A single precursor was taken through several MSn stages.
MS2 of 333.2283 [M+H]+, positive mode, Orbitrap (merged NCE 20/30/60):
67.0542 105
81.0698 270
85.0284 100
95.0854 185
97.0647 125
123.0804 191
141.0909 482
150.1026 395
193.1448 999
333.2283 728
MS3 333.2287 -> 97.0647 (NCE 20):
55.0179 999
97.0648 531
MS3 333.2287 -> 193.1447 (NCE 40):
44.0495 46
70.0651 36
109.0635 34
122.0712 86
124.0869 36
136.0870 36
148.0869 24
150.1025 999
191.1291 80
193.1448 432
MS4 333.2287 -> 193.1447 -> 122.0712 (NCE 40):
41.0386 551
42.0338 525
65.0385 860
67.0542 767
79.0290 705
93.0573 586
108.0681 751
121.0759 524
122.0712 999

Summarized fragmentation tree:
C18H29N4O2+ -(C12H20N4O)-> C6H9O+
C18H29N4O2+ -(C8H12O2)-> C10H17N4+ -(C4H9N)-> C6H8N3+
Q: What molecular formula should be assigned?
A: C18H28N4O2
Q: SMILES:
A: O=C(CCC1CCCCO1)N1CCN(c2cc(C3CC3)[nH]n2)CC1
